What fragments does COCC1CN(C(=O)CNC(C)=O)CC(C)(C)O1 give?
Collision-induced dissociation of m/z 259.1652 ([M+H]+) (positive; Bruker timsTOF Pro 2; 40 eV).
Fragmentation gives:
n | M/Z | relative abundance | annotation
1 | 160.134 | 1.00 | C8H18NO2+
2 | 84.081 | 0.96 | C5H10N+
3 | 128.108 | 0.45 | C7H14NO+
4 | 86.097 | 0.36 | C5H12N+
5 | 110.097 | 0.31 | C7H12N+
6 | 71.050 | 0.08 | C4H7O+
7 | 199.145 | 0.07 | C10H19N2O2+
8 | 88.077 | 0.07 | C4H10NO+
CCS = 160.9
